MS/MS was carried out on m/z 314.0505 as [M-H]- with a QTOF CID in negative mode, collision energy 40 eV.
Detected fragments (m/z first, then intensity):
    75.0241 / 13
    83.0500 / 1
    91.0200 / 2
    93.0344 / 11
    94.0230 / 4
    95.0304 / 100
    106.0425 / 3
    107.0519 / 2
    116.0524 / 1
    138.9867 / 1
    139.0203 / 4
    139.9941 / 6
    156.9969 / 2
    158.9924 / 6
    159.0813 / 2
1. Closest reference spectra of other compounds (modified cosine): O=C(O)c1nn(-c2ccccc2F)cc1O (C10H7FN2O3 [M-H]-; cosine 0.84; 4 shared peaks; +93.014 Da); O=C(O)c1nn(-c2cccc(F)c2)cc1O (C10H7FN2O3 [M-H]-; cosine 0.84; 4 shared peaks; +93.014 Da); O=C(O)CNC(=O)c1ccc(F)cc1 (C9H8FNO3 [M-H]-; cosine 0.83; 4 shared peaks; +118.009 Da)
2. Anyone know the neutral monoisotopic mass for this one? 315.0577
3. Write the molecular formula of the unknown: C13H14FNO5S
4. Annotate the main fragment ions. 158.9924 C6H4FO2S-, 139.9941 C6H4O2S-, 139.0203 C7H4FO2-, 95.0304 C6H4F-, 94.0230 C6H3F-, 93.0344 C6H5O-, 75.0241 C6H3-
5. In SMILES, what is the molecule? O=C(O)c1ccc(S(=O)(=O)N2CC(O)(C3CC3)C2)c(F)c1
